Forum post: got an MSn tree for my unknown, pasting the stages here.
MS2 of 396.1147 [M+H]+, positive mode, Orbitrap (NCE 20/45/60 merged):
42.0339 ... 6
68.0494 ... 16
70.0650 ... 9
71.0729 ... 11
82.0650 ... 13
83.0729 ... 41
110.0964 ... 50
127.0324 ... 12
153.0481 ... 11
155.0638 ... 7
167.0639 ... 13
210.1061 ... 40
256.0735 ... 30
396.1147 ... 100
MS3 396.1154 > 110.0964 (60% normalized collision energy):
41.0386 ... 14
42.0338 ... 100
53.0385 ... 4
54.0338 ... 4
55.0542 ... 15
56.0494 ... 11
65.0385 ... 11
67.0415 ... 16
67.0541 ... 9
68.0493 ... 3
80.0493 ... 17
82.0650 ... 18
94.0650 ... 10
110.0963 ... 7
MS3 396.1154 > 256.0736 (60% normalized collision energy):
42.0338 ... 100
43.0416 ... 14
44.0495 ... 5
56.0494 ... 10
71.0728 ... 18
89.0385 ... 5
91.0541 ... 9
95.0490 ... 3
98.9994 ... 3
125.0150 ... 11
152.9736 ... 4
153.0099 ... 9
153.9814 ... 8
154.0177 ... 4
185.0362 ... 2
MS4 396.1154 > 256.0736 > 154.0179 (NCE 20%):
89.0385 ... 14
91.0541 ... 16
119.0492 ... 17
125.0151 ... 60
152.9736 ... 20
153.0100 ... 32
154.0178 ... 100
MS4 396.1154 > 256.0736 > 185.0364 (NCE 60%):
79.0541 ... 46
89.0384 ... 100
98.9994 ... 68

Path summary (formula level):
C18H23ClN3O3S+ -(C11H11ClN2O3S)-> C7H12N+
C18H23ClN3O3S+ -(C6H8N2S)-> C12H15ClNO3+ -(C4H8NO2)-> C8H7ClO+
C18H23ClN3O3S+ -(C6H8N2S)-> C12H15ClNO3+ -(C3H5NO)-> C9H10ClO2+
1. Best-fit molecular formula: C18H22ClN3O3S
2. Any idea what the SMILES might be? COC(=O)c1ccc(OCCN2CCCC(c3nnc(C)s3)C2)c(Cl)c1
